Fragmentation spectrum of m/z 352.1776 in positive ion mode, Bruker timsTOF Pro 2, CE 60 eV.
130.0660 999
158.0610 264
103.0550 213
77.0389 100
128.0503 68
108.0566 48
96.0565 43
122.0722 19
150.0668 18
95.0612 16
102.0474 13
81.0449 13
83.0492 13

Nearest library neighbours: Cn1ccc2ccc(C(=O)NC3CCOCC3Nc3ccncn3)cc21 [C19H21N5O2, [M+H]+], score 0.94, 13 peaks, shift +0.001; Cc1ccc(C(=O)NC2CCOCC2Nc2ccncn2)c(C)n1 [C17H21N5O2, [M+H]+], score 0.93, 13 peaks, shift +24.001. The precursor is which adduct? [M+H]+. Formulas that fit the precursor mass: C13H26ClF4N3O (+0.8 ppm), C19H21N5O2 (+2.3 ppm), C15H29NO6S (-3.5 ppm), C19H29NOS2 (+3.6 ppm), C14H19F2N9 (-8.0 ppm); 40 CHNOPSFCl formulas within 10 ppm. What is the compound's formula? C19H21N5O2. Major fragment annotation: 158.0610 C10H8NO+, 130.0660 C9H8N+, 128.0503 C9H6N+, 108.0566 C5H6N3+, 96.0565 C4H6N3+, 77.0389 C6H5+. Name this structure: 1-methyl-N-[(3S,4S)-3-[(pyrimidin-4-yl)amino]oxan-4-yl]-1H-indole-4-carboxamide. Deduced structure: Cn1ccc2c(C(=O)NC3CCOCC3Nc3ccncn3)cccc21.
